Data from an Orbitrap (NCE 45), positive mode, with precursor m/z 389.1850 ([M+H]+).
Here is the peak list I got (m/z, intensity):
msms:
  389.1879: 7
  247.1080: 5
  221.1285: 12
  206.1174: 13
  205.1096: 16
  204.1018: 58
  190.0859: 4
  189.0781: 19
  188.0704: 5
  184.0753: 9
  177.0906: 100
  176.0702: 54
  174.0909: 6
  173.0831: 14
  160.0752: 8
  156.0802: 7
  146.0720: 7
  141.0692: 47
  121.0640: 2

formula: C24H24N2O3
name: N'-(6,7-dimethoxy-3,4-dihydro-1(2H)-naphthalenylidene)-2-(1-naphthyl)acetohydrazide
smiles: COc1cc2c(cc1OC)C(=NNC(=O)Cc1cccc3ccccc13)CCC2
